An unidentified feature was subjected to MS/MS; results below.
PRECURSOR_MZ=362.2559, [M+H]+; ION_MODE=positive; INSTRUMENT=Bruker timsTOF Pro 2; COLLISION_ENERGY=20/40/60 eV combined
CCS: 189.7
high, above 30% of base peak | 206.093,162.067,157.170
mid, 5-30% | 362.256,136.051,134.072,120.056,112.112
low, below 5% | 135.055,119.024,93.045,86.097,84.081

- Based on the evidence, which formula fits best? C19H31N5O2
- Annotation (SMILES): CCN(CCCN1CCCC1)C(=O)Nc1cccnc1N1CCOCC1
- Compound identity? 3-ethyl-1-[2-(morpholin-4-yl)pyridin-3-yl]-3-[3-(pyrrolidin-1-yl)propyl]urea
